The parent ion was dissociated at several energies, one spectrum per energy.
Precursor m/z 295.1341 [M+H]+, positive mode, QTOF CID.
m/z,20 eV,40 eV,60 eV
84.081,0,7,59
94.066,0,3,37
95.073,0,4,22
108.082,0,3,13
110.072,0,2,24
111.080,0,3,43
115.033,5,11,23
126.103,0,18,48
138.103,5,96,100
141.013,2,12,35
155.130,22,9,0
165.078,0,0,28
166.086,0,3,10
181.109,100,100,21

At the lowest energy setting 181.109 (C8H13N4O+) is the base peak; at the highest, 138.103 (C7H12N3+) is.
1. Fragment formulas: 181.109 C8H13N4O+, 165.078 C7H9N4O+, 155.130 C7H15N4+, 141.013 C5H5N2OS+, 138.103 C7H12N3+, 126.103 C6H12N3+, 115.033 C4H7N2S+, 110.072 C5H8N3+
2. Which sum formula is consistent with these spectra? C12H18N6OS
3. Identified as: 1-(4-methyl-1,3-thiazol-2-yl)-3-{[4-methyl-5-(propan-2-yl)-4H-1,2,4-triazol-3-yl]methyl}urea
4. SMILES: CC(C)c1nnc(CNC(=O)Nc2nc(C)cs2)n1C
